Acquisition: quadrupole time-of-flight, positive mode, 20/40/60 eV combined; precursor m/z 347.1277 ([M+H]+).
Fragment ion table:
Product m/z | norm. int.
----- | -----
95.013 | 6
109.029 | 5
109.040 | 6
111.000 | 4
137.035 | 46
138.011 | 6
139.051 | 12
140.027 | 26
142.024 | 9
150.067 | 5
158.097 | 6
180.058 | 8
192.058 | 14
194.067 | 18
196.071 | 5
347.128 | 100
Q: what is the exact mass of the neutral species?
346.1197
What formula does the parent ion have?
C17H20ClN4O2+
Main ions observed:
192.058 C11H11ClN+; 180.058 C10H11ClN+; 140.027 C7H7ClN+; 139.051 C6H7N2O2+; 138.011 C7H5ClN+
What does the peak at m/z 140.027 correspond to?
C7H7ClN+
Which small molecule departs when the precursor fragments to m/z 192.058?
C6H9N3O2
Determine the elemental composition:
C17H19ClN4O2
Count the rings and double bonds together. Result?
10
Which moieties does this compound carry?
amide, aniline nitrogen, benzene ring, pyrrolidine, aryl chloride
Canonical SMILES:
c1cc(=O)n(C)nc1C(=O)NCC1CCN(c2ccc(Cl)cc2)C1
